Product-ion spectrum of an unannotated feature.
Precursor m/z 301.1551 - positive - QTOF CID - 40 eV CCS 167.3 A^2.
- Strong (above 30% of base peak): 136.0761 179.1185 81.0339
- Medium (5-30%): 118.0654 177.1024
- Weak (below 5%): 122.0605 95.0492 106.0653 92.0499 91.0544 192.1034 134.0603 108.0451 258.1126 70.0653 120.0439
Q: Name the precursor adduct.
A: [M+H]+
Q: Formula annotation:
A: C17H20N2O3
Q: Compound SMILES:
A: O=C(CCc1ccco1)N1CCN(c2ccccc2O)CC1
